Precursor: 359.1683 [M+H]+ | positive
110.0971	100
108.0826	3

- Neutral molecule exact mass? 358.1617
- Possible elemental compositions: C16H21F3N4O2 (-1.8 ppm), C19H28F2S2 (+2.7 ppm), C16H33Cl2O2P (+4.2 ppm); 70 CHNOPSFCl formulas within 10 ppm
- What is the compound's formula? C16H21F3N4O2
- What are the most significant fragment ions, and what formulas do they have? 110.0971 C7H12N+
- Candidate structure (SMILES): Cc1noc(C2(C(F)(F)F)CCN(C(=O)C34CCCN3CCC4)C2)n1
- Any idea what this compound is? 7a-[3-(3-methyl-1,2,4-oxadiazol-5-yl)-3-(trifluoromethyl)pyrrolidine-1-carbonyl]-hexahydro-1H-pyrrolizine
- MS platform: Bruker timsTOF Pro 2
- Energy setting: 40 eV
- Collision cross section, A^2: 176.8
